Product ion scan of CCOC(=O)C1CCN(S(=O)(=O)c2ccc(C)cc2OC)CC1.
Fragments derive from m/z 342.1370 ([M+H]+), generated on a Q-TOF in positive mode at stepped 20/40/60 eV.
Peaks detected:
mz=65.0388 y=3 annotation=C5H5+
mz=77.0387 y=20 annotation=C6H5+
mz=78.0463 y=11 annotation=C6H6+
mz=82.0654 y=9 annotation=C5H8N+
mz=91.0544 y=37 annotation=C7H7+
mz=106.0414 y=6 annotation=C7H6O+
mz=121.0654 y=100 annotation=C8H9O+
mz=137.0603 y=21 annotation=C8H9O2+
mz=156.1027 y=4 annotation=C8H14NO2+
mz=185.0275 y=61 annotation=C8H9O3S+
mz=187.0248 y=4
mz=214.0538 y=4 annotation=C9H12NO3S+
mz=268.1007 y=35 annotation=C13H18NO3S+
mz=270.0989 y=3
mz=296.0954 y=26 annotation=C14H18NO4S+
mz=342.1371 y=15 annotation=C16H24NO5S+
